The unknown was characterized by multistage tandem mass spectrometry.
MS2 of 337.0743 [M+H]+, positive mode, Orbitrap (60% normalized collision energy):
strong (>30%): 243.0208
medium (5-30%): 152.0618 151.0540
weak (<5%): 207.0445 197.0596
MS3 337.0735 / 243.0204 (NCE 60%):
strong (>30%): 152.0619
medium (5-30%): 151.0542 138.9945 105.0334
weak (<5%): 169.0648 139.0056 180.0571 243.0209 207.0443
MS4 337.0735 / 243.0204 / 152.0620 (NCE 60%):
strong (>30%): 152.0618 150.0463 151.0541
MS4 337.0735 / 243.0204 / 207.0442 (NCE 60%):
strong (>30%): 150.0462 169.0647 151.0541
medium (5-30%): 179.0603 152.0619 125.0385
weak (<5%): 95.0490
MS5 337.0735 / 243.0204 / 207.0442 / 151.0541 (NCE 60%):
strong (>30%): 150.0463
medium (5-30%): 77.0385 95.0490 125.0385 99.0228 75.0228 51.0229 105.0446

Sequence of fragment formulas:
C19H14ClN2O2+, minus C5H6N2 gives C14H8ClO2+, minus C2ClO2 gives C12H8+
C19H14ClN2O2+, minus C5H6N2 gives C14H8ClO2+, minus ClH gives C14H7O2+, minus C2O2 gives C12H7+
{"formula": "C19H13ClN2O2", "smiles": "O=C(Nc1ccncc1)c1ccccc1C(=O)c1ccc(Cl)cc1", "name": "2-(4-chlorobenzoyl)-N-(pyridin-4-yl)benzamide"}
